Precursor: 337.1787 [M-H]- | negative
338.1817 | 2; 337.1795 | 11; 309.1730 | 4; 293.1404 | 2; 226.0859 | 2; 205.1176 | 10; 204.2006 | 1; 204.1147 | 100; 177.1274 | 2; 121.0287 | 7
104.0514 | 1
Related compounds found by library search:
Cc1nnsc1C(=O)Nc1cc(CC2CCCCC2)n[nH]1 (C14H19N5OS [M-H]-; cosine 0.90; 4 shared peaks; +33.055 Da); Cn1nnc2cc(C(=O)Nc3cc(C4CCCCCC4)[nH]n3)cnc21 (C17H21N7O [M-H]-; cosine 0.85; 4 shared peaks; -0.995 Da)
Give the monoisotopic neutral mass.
338.1855
Elemental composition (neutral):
C18H22N6O
Which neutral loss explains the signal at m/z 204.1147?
C7H7N3
Q: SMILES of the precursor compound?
Cn1nnc2ccc(C(=O)Nc3cc(CC4CCCCC4)n[nH]3)cc21
Best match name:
N-[3-(cyclohexylmethyl)-1H-pyrazol-5-yl]-1-methyl-1H-1,2,3-benzotriazole-6-carboxamide
MS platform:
Bruker timsTOF Pro 2
Which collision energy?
40 eV
Collision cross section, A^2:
195.4
